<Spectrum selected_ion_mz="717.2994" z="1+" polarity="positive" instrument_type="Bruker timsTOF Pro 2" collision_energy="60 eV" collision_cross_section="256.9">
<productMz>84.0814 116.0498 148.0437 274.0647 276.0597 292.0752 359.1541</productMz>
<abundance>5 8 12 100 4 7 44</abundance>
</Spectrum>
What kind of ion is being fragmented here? [2M+H]+. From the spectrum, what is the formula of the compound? C18H22N4O2S. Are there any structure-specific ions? 84.0814 = tetrahydropyridinium (piperidine type). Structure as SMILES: Cc1nn(Cc2ccccc2C#N)c(C)c1S(=O)(=O)N1CCCCC1.
